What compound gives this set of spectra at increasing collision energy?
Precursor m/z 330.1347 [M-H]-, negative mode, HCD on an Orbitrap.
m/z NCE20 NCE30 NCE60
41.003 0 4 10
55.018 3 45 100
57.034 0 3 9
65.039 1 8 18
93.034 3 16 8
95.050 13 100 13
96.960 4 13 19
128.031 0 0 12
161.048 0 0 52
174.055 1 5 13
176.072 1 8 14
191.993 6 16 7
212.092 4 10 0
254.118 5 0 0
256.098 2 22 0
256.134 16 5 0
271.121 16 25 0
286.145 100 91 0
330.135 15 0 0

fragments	286.145 C17H20NO3-, 271.121 C16H17NO3-, 256.134 C16H18NO2-, 256.098 C15H14NO3-, 176.072 C10H10NO2-, 174.055 C10H8NO2-, 161.048 C9H7NO2-, 95.050 C6H7O-
formula	C18H21NO5
smiles	COc1cc2c(cc1OC)CN(C(C)c1ccc(C(=O)O)o1)CC2
